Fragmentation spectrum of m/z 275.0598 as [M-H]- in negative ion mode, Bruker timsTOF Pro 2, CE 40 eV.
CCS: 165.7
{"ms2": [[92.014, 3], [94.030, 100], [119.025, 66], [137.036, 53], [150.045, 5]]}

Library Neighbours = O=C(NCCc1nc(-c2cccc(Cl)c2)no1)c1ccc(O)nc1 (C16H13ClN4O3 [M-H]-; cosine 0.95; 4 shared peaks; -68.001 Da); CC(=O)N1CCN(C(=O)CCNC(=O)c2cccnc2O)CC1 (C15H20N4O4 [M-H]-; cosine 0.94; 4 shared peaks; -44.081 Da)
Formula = C14H13ClN2O2
Groups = amide; benzene ring; pyridine; aryl chloride
Smiles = O=C(NCCc1ccc(Cl)cc1)c1cccnc1O
